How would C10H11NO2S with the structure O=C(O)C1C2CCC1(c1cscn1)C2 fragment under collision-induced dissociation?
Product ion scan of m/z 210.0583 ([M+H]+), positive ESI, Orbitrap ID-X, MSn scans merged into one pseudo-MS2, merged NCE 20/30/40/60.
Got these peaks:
<pre>
44.9793, 15
70.9949, 16
98.0058, 27
116.0164, 8
150.0372, 40
164.0528, 100
192.0477, 90
210.0584, 23
</pre>
